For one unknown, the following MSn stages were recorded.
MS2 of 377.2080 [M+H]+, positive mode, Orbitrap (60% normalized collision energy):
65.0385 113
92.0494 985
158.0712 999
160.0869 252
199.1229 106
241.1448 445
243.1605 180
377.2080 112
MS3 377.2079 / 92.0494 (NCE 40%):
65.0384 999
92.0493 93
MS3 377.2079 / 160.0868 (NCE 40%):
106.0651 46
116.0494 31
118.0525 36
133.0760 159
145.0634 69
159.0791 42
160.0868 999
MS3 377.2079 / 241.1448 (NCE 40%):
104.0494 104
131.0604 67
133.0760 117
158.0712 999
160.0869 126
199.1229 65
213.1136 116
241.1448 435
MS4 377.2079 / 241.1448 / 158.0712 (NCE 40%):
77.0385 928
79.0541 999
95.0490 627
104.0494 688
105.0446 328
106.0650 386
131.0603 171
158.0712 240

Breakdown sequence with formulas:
C21H25N6O+, minus C15H19N5O gives C6H6N+
C21H25N6O+, minus C12H15N3O gives C9H10N3+
C21H25N6O+, minus C7H8N2O gives C14H17N4+, minus C5H9N gives C9H8N3+
Q: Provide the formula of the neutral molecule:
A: C21H24N6O
Q: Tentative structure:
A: Cc1cc(C)nc2nc(C(=O)NCc3cccnc3)nc(N3CCCCC3)c12
Q: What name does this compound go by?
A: 5,7-DIMETHYL-4-(PIPERIDIN-1-YL)-N-[(PYRIDIN-3-YL)METHYL]PYRIDO[2,3-D]PYRIMIDINE-2-CARBOXAMIDE
